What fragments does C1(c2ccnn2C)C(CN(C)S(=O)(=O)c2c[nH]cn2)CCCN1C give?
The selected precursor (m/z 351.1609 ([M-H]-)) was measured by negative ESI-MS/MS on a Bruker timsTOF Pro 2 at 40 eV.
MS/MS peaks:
<mz>66.023 82.018 129.984 160.018 269.107 351.161</mz>
<i>11 68 100 4 7 33</i>
<assignment>"C3H2N2-" "" "" "C4H6N3O2S-" "C11H17N4O2S-" "C15H23N6O2S-"</assignment>
Ion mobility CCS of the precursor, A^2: 180.0
